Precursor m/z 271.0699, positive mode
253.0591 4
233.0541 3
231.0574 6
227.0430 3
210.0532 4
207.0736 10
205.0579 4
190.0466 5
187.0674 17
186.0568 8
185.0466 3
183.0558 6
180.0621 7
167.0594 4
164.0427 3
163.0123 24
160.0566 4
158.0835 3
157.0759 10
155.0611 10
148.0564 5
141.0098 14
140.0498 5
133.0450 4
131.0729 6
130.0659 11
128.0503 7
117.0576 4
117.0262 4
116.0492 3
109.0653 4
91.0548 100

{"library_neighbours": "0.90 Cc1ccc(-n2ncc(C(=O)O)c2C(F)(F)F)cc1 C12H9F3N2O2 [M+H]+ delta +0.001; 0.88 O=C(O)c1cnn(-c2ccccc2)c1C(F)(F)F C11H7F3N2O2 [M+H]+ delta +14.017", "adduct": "[M+H]+", "formula": "C12H9F3N2O2", "fragments": "163.0123 C5H2F3N2O+, 141.0098 C5H2FN2O2+, 91.0548 C7H7+", "smiles": "Cc1cccc(-n2ncc(C(=O)O)c2C(F)(F)F)c1", "name": "1-(3-methylphenyl)-5-(trifluoromethyl)-1H-pyrazole-4-carboxylic acid", "instrument": "Bruker timsTOF Pro 2", "collision_energy": "40 eV"}
